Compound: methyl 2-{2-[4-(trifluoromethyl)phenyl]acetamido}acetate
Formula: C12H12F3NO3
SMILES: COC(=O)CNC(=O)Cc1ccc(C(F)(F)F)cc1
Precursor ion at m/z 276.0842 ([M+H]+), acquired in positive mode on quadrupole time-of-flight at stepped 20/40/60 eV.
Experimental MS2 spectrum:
- large (>30%): 90.0555 [C3H8NO2+], 109.0452 [C7H6F+], 159.0421 [C8H6F3+]
- medium (5-30%): 119.0298
- small (<5%): 83.0297, 99.0229 [C8H3+], 139.0359 [C8H5F2+], 216.0646 [C12H10NO3+], 230.0788 [C11H11F3NO+], 244.0584 [C11H9F3NO2+]
